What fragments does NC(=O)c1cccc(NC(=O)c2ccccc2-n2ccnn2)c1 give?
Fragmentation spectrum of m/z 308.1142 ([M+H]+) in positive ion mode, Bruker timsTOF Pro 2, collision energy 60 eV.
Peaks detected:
- above 30% of base peak: 116.050 / 89.039 [C7H5+]
- 5-30%: 206.086 / 205.077 / 166.065 [C12H8N+] / 140.051 / 139.055 / 104.026 / 92.050 [C6H6N+] / 91.055 / 77.039 [C6H5+] / 76.031 [C6H4+] / 75.023 [C6H3+]
- below 5%: 192.068 [C13H8N2+] / 190.066 / 167.073 [C12H9N+] / 144.046 / 103.019 [C7H3O+] / 90.035 [C6H4N+] / 65.039
